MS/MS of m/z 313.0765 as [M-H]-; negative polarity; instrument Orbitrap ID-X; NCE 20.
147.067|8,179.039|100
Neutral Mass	314.0837
Formula	C15H14N4O2S
Precursor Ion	C15H13N4O2S-
Smiles	Cc1cc(C)n2nc(SCc3ccccc3C(=O)O)nc2n1
